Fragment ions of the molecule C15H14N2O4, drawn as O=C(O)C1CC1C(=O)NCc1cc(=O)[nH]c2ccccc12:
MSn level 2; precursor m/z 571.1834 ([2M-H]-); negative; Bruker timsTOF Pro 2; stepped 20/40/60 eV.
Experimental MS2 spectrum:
# Mass,RelativeIntensity,assignment
285.0886,100,C15H13N2O4-
241.0987,18,C14H13N2O2-
173.0725,12,C10H9N2O-
144.0456,4,C9H6NO-
223.0880,3,C14H11N2O-
171.0564,2,C10H7N2O-
CCS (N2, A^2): 214.5
